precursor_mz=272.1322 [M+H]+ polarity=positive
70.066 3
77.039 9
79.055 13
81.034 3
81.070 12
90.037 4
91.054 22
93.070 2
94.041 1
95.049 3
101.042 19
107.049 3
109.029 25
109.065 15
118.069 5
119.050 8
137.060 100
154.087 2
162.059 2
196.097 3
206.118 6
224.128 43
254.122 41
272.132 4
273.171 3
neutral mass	271.1242
formula	C13H21NO3S
neutral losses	H2O (water) to 254.122; CH4S (methanethiol) to 224.128
rdbe	4
smiles	CSCCC(CO)NC(=O)c1occc1C(C)C
name	N-[1-hydroxy-4-(methylsulfanyl)butan-2-yl]-3-(propan-2-yl)furan-2-carboxamide
instrument	Bruker timsTOF Pro 2
collision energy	20/40/60 eV combined
